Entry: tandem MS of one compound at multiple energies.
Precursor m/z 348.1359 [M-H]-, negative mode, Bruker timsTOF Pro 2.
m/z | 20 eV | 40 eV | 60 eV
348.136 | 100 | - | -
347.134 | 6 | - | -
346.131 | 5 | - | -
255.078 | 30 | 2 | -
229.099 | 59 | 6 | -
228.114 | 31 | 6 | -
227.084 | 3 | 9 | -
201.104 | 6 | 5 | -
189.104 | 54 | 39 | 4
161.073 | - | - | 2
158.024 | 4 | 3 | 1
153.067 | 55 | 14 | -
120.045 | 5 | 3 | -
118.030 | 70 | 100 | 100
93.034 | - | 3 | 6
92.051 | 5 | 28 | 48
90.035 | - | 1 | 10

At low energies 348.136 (C20H18N3O3-) dominates the spectrum; 118.030 (C7H4NO-) does so at high energies.
Q: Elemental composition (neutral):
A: C20H19N3O3
Q: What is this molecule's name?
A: 1-[2-(1,2-benzoxazol-3-yl)acetyl]-N-phenylpyrrolidine-2-carboxamide
Q: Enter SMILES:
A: O=C(Nc1ccccc1)C1CCCN1C(=O)Cc1noc2ccccc12
